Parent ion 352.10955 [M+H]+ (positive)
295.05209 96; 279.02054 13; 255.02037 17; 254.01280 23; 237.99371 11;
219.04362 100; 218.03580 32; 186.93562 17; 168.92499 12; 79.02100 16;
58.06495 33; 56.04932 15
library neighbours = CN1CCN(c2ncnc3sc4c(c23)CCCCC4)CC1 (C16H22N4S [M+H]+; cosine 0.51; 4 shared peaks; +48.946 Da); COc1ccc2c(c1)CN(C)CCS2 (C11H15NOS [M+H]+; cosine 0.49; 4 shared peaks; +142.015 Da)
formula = C16H19Cl2N5
fragments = 295.05209 C13H13Cl2N4+; 219.04362 C10H8ClN4+; 58.06495 C3H8N+
rdbe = 9
class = Diazines / Pyrimidines and pyrimidine derivatives
smiles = CC1CN(c2ncc(-c3cccc(Cl)c3Cl)c(N)n2)CC(C)N1
instrument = Orbitrap ID-X
collision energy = NCE 60
